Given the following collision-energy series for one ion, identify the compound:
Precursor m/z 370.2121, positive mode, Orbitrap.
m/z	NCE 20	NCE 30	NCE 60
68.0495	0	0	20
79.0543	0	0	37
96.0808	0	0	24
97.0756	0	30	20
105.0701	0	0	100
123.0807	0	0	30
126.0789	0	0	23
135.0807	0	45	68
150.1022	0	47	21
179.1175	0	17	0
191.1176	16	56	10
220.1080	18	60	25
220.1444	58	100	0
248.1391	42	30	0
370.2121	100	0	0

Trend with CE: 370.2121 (C21H28N3O3+) dominant early, 105.0701 (C8H9+) dominant late.
What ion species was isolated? [M+H]+. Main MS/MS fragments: 248.1391 C13H18N3O2+; 220.1444 C12H18N3O+; 220.1080 C11H14N3O2+; 191.1176 C11H15N2O+; 179.1175 C10H15N2O+; 150.1022 C8H12N3+; 135.0807 C9H11O+; 126.0789 C6H10N2O+. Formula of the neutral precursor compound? C21H27N3O3. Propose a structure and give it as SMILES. Cc1ccc(C)c(OCC(=O)N2CCC3CCC32c2nnc(C(C)C)o2)c1.
